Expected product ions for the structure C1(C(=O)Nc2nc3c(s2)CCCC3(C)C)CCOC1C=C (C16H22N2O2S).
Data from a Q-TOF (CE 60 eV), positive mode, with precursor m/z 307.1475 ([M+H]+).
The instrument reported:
125.0426 (11), 138.9965 (30, C5H3N2OS+), 151.0333 (18, C7H7N2S+), 165.0488 (12, C8H9N2S+), 166.0566 (28, C8H10N2S+), 168.0721 (11, C8H12N2S+), 179.0278 (42, C8H7N2OS+), 181.0435 (22, C8H9N2OS+), 183.0958 (11, C9H15N2S+), 193.0435 (80, C9H9N2OS+), 194.0513 (100, C9H10N2OS+), 209.0750 (92, C10H13N2OS+)
